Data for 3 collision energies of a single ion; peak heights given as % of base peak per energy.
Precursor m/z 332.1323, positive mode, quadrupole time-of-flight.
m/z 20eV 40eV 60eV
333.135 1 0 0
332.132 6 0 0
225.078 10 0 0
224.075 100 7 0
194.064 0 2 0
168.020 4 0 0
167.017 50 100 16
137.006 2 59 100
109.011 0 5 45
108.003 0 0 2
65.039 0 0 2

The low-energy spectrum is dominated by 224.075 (C11H14NO2S+), the high-energy spectrum by 137.006 (C7H5OS+).
Which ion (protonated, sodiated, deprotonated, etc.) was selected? [M+H]+. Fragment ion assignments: 224.075 C11H14NO2S+; 167.017 C8H7O2S+; 137.006 C7H5OS+; 109.011 C6H5S+. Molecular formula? C18H21NO3S. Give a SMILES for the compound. Cc1cccc(OC(C)CNC(=O)c2cc3c(s2)CCOC3)c1.
